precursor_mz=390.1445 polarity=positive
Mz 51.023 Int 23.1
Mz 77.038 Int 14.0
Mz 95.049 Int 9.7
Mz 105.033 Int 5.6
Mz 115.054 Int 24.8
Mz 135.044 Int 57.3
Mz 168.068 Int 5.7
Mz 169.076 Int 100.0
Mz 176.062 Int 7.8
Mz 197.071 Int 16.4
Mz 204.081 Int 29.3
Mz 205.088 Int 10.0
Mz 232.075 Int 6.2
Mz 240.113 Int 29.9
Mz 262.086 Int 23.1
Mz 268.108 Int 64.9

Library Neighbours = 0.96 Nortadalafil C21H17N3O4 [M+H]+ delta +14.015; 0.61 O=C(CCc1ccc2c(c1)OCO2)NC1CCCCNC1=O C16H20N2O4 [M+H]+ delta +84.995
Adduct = [M+H]+
Formula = C22H19N3O4
Fragments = 268.108 C15H14N3O2+; 240.113 C14H14N3O+; 204.081 C15H10N+; 169.076 C11H9N2+; 135.044 C8H7O2+
Smiles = CN1CC(=O)N2C(Cc3c([nH]c4ccccc34)C2c2ccc3c(c2)OCO3)C1=O
Name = Tadalafil
Instrument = Orbitrap ID-X, MSn scans merged into one pseudo-MS2
Collision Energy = NCE 20/30/40/60 merged
